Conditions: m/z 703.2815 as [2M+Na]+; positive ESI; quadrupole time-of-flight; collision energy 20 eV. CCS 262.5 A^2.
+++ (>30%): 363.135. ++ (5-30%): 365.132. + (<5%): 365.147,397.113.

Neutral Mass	340.1457
Formula	C16H24N2O4S
